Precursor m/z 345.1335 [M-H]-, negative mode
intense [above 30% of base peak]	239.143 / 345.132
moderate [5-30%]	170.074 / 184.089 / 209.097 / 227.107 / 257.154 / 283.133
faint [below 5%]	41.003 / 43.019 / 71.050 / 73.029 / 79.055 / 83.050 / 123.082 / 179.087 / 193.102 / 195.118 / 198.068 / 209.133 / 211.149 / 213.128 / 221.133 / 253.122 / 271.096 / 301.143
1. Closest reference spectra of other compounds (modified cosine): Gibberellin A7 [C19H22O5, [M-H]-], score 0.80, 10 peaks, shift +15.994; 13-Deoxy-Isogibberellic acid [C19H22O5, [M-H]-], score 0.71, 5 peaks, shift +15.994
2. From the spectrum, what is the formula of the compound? C19H22O6
3. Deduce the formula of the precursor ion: C19H21O6-
4. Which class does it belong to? Diterpenoids
5. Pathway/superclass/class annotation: Terpenoids; Diterpenoids
6. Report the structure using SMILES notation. C=C1CC23CC1C(O)CC2C12C=CC(O)C(C)(C(=O)O1)C2C3C(=O)O
7. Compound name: Gibberellin A30
8. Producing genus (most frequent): Prunus
9. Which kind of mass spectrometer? Orbitrap ID-X
10. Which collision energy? stepped or merged NCE 20/30/60
